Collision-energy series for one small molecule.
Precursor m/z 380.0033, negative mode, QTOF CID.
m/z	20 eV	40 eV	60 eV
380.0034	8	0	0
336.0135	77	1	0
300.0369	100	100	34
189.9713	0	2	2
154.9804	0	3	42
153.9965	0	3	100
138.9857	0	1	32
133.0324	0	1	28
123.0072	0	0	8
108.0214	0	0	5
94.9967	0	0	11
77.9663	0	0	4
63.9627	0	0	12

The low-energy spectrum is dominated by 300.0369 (C12H14NO4S2-), the high-energy spectrum by 153.9965 (C6H4NO2S-).
adduct: [M-H]-
fragments: 336.0135 C12H15ClNO4S2-, 300.0369 C12H14NO4S2-, 154.9804 C6H3O3S-, 153.9965 C6H4NO2S-, 138.9857 C6H3O2S-, 133.0324 C5H9O2S-, 94.9967 C5H3S-, 63.9627 O2S-
formula: C13H16ClNO6S2
smiles: c1(C(=O)O)ccc(S(=O)(=O)NCC2CCCS(=O)(=O)C2)cc1Cl
name: 2-chloro-4-{[(1,1-dioxo-1lambda6-thian-3-yl)methyl]sulfamoyl}benzoic acid
